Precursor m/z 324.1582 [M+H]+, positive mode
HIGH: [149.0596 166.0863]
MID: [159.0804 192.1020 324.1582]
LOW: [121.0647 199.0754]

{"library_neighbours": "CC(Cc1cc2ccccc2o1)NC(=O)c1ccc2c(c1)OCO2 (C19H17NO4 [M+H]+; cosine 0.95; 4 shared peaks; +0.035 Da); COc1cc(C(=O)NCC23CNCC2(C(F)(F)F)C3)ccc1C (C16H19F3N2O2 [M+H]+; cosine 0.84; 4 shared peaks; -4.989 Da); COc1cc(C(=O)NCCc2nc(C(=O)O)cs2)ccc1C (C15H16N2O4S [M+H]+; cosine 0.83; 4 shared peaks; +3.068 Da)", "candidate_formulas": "C10H19F2N7O3 (-2.5 ppm), C10H22ClF4N5 (+2.9 ppm), C18H23F2NS (-3.1 ppm), C13H26NO6P (+3.6 ppm), C20H21NO3 (-3.8 ppm); 19 CHNOPSFCl formulas within 5 ppm", "formula": "C20H21NO3", "fragments": "166.0863 C9H12NO2+; 159.0804 C11H11O+; 149.0596 C9H9O2+", "groups": "amide; benzene ring; furan", "smiles": "CCOc1ccccc1C(=O)NC(C)Cc1cc2ccccc2o1", "instrument": "Orbitrap ID-X", "collision_energy": "NCE 20"}
